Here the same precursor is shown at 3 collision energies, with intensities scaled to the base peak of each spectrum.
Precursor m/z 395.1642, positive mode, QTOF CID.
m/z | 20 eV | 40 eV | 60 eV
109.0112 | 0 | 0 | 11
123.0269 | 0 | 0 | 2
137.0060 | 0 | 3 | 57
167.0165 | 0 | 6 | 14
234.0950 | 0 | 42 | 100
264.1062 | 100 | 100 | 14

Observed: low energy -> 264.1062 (C14H18NO2S+) base peak; high energy -> 234.0950 (C13H16NOS+) base peak.
- The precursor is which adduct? [M+H]+
- Which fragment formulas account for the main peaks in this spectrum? 264.1062 C14H18NO2S+, 234.0950 C13H16NOS+, 167.0165 C8H7O2S+, 137.0060 C7H5OS+, 109.0112 C6H5S+
- MolecularFormula: C19H26N2O5S
- Identify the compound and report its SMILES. O=C(OCC1CCCCN1C(=O)c1cc2c(s1)CCOC2)N1CCOCC1
